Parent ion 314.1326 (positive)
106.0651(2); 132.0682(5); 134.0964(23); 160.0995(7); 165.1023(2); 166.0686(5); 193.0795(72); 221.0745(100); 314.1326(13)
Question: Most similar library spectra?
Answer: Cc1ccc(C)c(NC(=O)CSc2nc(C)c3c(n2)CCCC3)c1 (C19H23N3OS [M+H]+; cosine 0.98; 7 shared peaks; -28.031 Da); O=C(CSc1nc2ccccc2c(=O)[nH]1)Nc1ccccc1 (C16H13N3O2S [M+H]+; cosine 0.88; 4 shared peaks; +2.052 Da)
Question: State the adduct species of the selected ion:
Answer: [M+H]+
Question: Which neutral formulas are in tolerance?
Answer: C17H19N3OS (+1.4 ppm), C14H17F6N (-3.8 ppm), C16H24ClNOS (-4.4 ppm); 16 CHNOPSFCl formulas within 5 ppm
Question: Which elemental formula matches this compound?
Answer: C17H19N3OS
Question: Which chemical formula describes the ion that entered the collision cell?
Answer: C17H20N3OS+
Question: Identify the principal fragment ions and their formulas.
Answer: 221.0745 C11H13N2OS+; 193.0795 C10H13N2S+; 132.0682 C8H8N2+
Question: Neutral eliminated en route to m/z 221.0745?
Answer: C6H7N
Question: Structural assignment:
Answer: c1ccccc1NC(=O)CSc1nc(C)c2c(n1)CCCC2
Question: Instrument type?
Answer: Orbitrap ID-X
Question: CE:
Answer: NCE 20/30/60 merged
